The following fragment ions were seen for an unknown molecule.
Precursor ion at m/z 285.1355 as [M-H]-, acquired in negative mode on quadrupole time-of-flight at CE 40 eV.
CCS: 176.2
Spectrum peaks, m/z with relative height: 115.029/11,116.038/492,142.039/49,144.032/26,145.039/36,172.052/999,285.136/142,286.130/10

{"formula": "C15H18N4O2", "name": "5-[3-(morpholin-4-yl)azetidine-1-carbonyl]-1H-1,3-benzodiazole", "smiles": "O=C(c1ccc2[nH]cnc2c1)N1CC(N2CCOCC2)C1"}
